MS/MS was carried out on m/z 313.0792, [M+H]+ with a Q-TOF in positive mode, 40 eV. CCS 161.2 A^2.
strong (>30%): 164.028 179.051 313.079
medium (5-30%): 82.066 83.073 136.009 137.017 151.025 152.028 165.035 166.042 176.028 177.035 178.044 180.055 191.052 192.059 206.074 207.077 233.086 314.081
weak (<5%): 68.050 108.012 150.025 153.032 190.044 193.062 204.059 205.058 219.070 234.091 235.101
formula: C12H16N4O2S2
smiles: CS(=O)(=O)N1CCCN(c2ncnc3sccc23)CC1
